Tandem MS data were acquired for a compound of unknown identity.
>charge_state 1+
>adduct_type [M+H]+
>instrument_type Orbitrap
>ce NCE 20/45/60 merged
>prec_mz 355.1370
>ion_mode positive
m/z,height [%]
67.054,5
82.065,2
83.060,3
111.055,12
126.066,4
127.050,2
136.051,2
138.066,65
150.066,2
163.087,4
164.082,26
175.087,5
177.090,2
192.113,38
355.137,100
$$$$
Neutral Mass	354.1304
Precursor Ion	C16H18F3N4O2+
Fragments	192.113 C10H14N3O+, 175.087 C10H11N2O+, 164.082 C8H10N3O+, 138.066 C6H8N3O+, 111.055 C5H7N2O+
Formula	C16H17F3N4O2
Rdbe	9
Groups	aniline nitrogen; pyridine; pyrrolidine; trifluoromethyl
Name	1-methyl-3-[3-({[6-(trifluoromethyl)pyridin-2-yl]oxy}methyl)pyrrolidin-1-yl]-1,2-dihydropyrazin-2-one
Smiles	Cn1ccnc(N2CCC(COc3cccc(C(F)(F)F)n3)C2)c1=O
